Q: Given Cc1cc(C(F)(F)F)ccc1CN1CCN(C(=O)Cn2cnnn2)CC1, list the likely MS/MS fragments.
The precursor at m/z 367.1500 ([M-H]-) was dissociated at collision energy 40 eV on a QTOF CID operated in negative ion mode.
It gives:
S [> 30 %]: m/z 200.0681 [C10H9F3N-] / 180.0618 [C10H8F2N-]
M [5–30 %]: m/z 217.1124 / 159.0439 / 159.0414 / 257.1249 [C13H16F3N2-] / 162.0758 / 194.0782 [C11H10F2N-] / 257.1311
W [≤ 5 %]: m/z 286.0435
CCS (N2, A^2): 193.0
